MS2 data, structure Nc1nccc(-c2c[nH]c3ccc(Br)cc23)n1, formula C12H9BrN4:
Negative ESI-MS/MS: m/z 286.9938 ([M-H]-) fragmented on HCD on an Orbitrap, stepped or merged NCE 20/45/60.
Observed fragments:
**S > 30 %** 92.025, 286.994
**M 5–30 %** 78.918, 193.960, 218.955
**W ≤ 5 %** 41.014, 50.003, 244.971
